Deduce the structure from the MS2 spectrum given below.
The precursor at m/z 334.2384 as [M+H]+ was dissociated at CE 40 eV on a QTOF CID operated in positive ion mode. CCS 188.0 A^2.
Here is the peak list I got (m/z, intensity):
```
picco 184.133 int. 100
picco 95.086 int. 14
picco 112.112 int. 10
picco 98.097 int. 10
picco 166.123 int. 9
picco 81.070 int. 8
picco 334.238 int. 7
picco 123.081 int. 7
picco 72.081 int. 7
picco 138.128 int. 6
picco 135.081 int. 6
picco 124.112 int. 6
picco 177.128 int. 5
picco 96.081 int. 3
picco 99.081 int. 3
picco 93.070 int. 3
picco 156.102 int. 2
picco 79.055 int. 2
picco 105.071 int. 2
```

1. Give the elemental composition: C20H31NO3
2. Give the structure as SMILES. Cc1cc(OCCN2CCCC(CC(=O)O)CC2)ccc1C(C)C
